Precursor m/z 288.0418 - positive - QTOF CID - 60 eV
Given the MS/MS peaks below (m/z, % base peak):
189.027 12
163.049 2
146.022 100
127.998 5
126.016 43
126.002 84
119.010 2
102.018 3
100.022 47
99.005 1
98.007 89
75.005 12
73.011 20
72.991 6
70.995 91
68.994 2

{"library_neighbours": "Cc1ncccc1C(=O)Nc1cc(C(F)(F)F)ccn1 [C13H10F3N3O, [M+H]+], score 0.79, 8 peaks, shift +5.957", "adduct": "[M+H]+", "candidate_formulas": "C13H6FN3O4 (+1.0 ppm), C15H10ClNO3 (-1.4 ppm), C11H8F3N3OS (+1.8 ppm), C6H12ClFN5O3P (-1.8 ppm); 49 CHNOPSFCl formulas within 10 ppm", "formula": "C11H8F3N3OS", "fragments": "189.027 C7H4F3N2O+, 146.022 C6H3F3N+, 126.002 C5H4NOS+", "smiles": "Cc1ncsc1C(=O)Nc1cc(C(F)(F)F)ccn1"}
